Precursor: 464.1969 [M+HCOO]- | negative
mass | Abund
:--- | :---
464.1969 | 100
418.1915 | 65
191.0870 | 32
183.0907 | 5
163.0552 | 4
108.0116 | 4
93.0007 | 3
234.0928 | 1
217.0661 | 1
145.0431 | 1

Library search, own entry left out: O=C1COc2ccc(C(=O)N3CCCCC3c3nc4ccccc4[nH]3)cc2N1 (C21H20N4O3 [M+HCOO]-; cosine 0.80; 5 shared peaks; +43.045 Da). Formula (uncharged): C20H29N5O3S. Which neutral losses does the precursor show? CH2O2 (formic acid from the adduct) to 418.1915. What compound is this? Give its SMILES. O=C(NC1CCN(S(=O)(=O)CC)CC1)NC(C)c1cnn(-c2ccccc2)c1C. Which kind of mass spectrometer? Bruker timsTOF Pro 2. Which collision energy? stepped 20/40/60 eV. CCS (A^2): 224.7.
